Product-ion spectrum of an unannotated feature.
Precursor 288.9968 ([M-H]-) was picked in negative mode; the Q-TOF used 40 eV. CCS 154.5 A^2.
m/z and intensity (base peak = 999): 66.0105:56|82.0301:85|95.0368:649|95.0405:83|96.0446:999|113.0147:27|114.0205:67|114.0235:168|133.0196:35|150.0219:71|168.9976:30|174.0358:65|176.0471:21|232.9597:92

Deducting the [M-H]- adduct from the precursor gives 288.9968 + 1.0073 = 290.0041 Da.
64 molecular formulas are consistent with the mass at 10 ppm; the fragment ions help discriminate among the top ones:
C9H8ClFN4O2S +0.1 ppm, 100%
C8H8FN4O3PS +0.7 ppm, 100%
C9H10N2O5S2 +3.3 ppm, 97%
C6H9ClF2N4O3S -3.9 ppm, 100%
C7H7FN6O2S2 -5.2 ppm, 97%
Candidates C9H8ClFN4O2S and C8H8FN4O3PS share identical fragment coverage; final call C9H8ClFN4O2S (+0.1 ppm, RDBE 7).
So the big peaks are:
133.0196 C2H5N4OS-, loss of C7H2ClFO
95.0368 C3H3N4-, loss of C6H4ClFO2S
66.0105 C2N3-, loss of C7H7ClFNO2S
With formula C9H8ClFN4O2S, the structure that explains the spectrum is Cn1ncnc1NS(=O)(=O)c1ccc(F)cc1Cl.
